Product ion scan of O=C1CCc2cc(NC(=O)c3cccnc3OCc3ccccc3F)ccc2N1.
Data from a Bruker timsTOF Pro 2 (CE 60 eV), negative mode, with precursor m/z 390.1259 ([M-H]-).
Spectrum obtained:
# M 5-30%
95.030 [C6H4F-] 95.034 142.032 185.035 252.055 280.074 [C15H10N3O3-]
# S above 30% of base peak
75.024 [C6H3-] 106.032 133.040 [C7H5N2O-] 159.057 161.074 187.049
Ion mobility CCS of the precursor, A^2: 199.2
